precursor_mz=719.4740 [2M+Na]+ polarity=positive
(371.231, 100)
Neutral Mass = 348.2413
Formula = C20H32N2O3
Rdbe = 6
Instrument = Bruker timsTOF Pro 2
Collision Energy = stepped 20/40/60 eV
Ccs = 285.1
